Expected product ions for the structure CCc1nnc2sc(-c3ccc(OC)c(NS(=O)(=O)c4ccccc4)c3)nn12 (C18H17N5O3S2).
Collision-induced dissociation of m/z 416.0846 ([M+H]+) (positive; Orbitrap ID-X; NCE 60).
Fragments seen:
mz:92.049 int:27; mz:119.060 int:97; mz:129.035 int:35; mz:145.040 int:23; mz:147.055 int:100; mz:246.081 int:54; mz:260.060 int:15; mz:274.076 int:46
